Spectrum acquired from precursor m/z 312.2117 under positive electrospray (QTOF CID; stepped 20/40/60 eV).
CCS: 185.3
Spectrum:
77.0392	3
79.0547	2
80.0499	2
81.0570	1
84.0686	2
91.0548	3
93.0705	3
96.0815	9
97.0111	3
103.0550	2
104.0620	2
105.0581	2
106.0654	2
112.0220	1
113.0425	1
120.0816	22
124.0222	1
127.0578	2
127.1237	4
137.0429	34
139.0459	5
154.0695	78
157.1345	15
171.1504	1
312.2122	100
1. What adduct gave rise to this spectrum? [M+H]+
2. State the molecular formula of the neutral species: C16H29N3OS
3. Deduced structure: CCC(CO)N1CCN(Cc2cnc(C(C)(C)C)s2)CC1
4. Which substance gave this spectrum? 2-{4-[(2-tert-butyl-1,3-thiazol-5-yl)methyl]piperazin-1-yl}butan-1-ol
